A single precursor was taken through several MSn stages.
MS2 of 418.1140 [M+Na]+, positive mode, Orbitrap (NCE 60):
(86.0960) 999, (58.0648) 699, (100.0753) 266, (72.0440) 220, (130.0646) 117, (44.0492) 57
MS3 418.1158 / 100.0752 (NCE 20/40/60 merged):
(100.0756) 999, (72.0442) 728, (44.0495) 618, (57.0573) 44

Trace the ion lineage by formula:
C18H22ClN3NaO5+, minus C13H12ClN2NaO4 gives C5H10NO+
Q: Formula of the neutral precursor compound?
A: C18H22ClN3O5
Q: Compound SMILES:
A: COC(=O)CCC(NC(=O)NCCc1c[nH]c2ccc(Cl)cc12)C(=O)OC
